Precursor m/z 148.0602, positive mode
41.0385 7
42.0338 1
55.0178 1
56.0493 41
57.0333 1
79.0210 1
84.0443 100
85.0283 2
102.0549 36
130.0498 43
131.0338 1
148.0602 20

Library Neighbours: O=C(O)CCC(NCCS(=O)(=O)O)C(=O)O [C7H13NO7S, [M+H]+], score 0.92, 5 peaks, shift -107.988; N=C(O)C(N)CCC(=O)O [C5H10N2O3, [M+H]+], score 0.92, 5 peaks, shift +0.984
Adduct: [M+H]+
Candidate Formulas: C5H9NO4 (-1.6 ppm)
Formula: C5H9NO4
Fragments: 130.0498 C5H8NO3+; 102.0549 C4H8NO2+; 84.0443 C4H6NO+; 56.0493 C3H6N+; 41.0385 C3H5+
Neutral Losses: H2O (water) to 130.0498, CH2O2 (formic acid (or H2O + CO)) to 102.0549
Rdbe: 2
Np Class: Amino acids and Peptides > Small peptides > Aminoacids
Smiles: NC(CCC(=O)O)C(=O)O
Name: L-glutamic acid
Reported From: Caenorhabditis elegans, Pisum sativum, Escherichia coli, Vicia faba and others
Instrument: Orbitrap ID-X, MSn scans merged into one pseudo-MS2
Collision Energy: NCE 15/20/40/60 merged
